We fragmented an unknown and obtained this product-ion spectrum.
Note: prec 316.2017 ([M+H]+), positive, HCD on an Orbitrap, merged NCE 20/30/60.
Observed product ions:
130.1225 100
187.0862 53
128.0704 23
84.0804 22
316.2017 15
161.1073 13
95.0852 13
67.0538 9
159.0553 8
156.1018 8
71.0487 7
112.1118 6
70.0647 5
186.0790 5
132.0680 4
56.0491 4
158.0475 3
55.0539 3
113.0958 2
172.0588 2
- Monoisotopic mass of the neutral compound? 315.1947
- Ion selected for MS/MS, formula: C18H26N3O2+
- Assign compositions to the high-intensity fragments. 187.0862 C11H11N2O+, 130.1225 C7H16NO+, 128.0704 C6H10NO2+
- Annotate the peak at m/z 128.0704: C6H10NO2+
- Going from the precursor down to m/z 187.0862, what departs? C7H15NO
- Which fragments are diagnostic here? 84.0804 = tetrahydropyridinium (piperidine type)
- Best-fit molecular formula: C18H25N3O2
- Degree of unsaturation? 8
- Functional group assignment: alcohol; urea; benzene ring; indole; piperidine
- Putative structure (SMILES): C(C)n1cc(NC(=O)N2CCCCC2CCO)c2ccccc21
